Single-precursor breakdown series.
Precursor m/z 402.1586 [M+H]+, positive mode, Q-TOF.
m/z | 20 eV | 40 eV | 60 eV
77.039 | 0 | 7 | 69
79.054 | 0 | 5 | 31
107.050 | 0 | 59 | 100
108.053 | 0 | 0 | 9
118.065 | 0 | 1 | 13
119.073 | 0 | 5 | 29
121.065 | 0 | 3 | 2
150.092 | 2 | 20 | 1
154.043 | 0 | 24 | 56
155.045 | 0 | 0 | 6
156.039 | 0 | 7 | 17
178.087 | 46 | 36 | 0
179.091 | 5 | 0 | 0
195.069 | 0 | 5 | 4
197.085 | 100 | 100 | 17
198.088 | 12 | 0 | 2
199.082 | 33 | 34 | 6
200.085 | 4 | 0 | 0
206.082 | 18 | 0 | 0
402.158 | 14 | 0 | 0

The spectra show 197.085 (C10H14ClN2+) as the strongest signal at low energy, with 107.050 (C7H7O+) taking its place at high energy.
FRAGMENTS	206.082 C11H12NO3+; 197.085 C10H14ClN2+; 178.087 C10H12NO2+; 154.043 C8H9ClN+; 150.092 C9H12NO+; 119.073 C8H9N+; 118.065 C8H8N+; 107.050 C7H7O+
FORMULA	C21H24ClN3O3
SMILES	CC(NC(=O)COc1ccccc1)C(=O)N1CCN(c2cccc(Cl)c2)CC1
NAME	N-{1-[4-(3-chlorophenyl)piperazin-1-yl]-1-oxopropan-2-yl}-2-phenoxyacetamide
